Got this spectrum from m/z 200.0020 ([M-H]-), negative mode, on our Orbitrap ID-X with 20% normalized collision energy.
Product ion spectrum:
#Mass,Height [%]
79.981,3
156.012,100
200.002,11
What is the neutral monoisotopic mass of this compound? 201.0096. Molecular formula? C7H7NO4S. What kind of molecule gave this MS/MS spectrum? Benzene and substituted derivatives / Benzenesulfonamides. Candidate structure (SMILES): NS(=O)(=O)c1ccc(C(=O)O)cc1. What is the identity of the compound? 4-Sulfamoylbenzoic acid.
